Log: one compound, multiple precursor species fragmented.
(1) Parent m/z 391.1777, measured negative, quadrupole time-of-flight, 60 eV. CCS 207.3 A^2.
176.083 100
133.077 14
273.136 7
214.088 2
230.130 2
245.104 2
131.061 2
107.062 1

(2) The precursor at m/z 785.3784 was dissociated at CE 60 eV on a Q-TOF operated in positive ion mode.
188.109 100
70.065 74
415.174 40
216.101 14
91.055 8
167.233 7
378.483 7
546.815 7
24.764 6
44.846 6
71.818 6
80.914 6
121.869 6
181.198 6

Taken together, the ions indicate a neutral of 392.1850 from 391.1777 as [M-H]-, 392.1856 from 785.3784 as [2M+H]+.
Question: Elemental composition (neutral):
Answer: C22H24N4O3
Question: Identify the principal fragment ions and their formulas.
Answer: from the [M-H]- precursor, 273.136 C14H17N4O2-; 176.083 C9H10N3O-; 133.077 C8H9N2-
Question: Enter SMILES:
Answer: O=C(Nc1cccc(N2CCNC2=O)c1)C1CCCN1C(=O)Cc1ccccc1
